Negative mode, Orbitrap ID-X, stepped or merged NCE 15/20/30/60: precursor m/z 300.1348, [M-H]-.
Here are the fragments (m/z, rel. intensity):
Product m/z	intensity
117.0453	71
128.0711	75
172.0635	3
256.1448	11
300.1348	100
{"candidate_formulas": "C8H23N5O5S (+0.3 ppm), C11H20ClN7O (+1.0 ppm), C16H19N3O3 (-1.9 ppm), C11H19F4N3O2 (+2.4 ppm), C8H21ClFN7O2 (-2.8 ppm); 15 CHNOPSFCl formulas within 5 ppm", "formula": "C16H19N3O3", "rdbe": "9", "groups": "carboxylic acid, amide, benzene ring, piperidine, imidazole", "smiles": "CC(C(=O)N1CCC(C(=O)O)CC1)n1cnc2ccccc21"}
